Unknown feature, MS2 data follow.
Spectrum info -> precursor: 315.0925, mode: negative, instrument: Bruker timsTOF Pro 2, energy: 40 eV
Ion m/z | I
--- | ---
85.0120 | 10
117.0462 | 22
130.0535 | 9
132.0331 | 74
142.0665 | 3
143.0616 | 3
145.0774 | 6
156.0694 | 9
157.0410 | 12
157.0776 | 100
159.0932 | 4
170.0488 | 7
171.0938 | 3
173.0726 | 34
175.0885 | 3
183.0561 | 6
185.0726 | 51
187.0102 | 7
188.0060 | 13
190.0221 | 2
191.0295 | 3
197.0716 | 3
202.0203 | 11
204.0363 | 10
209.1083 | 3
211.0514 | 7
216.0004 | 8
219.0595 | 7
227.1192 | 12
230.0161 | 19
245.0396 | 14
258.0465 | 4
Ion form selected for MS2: [M-H]-. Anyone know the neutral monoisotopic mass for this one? 316.0994. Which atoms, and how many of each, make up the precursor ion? C15H15N4O2S-. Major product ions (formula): 202.0203 C10H6N2OS-, 188.0060 C9H4N2OS-, 185.0726 C11H9N2O-, 173.0726 C10H9N2O-, 157.0776 C10H9N2-, 157.0410 C9H5N2O-, 132.0331 C7H4N2O-, 117.0462 C7H5N2-. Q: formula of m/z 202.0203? C10H6N2OS-. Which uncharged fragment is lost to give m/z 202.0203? C5H9N2O. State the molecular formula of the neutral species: C15H16N4O2S. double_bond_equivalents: 10. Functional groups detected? amide, lactam, benzene ring. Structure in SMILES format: CCc1nnsc1C(=O)N1CC(C)C(=O)Nc2ccccc21.
